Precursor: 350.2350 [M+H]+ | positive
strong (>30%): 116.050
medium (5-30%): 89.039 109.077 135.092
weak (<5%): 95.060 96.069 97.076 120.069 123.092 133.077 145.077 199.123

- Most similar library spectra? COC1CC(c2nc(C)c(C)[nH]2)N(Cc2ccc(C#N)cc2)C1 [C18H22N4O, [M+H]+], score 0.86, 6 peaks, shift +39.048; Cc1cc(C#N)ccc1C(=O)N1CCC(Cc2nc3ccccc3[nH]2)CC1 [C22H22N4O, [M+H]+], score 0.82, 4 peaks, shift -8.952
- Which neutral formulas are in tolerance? C21H27N5 (+3.1 ppm), C20H31NO4 (+6.9 ppm), C15H32FN5OS (-9.8 ppm); 18 CHNOPSFCl formulas within 10 ppm
- Which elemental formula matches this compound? C21H27N5
- Peak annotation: 199.123 C13H15N2+; 135.092 C8H11N2+; 116.050 C8H6N+; 109.077 C6H9N2+; 89.039 C7H5+
- Ring/double-bond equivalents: 11
- Connectivity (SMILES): Cc1cn2c(n1)CCC(NC1CCN(Cc3ccc(C#N)cc3)CC1)C2
- Instrument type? Bruker timsTOF Pro 2
- Collision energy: 60 eV
- CCS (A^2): 182.7
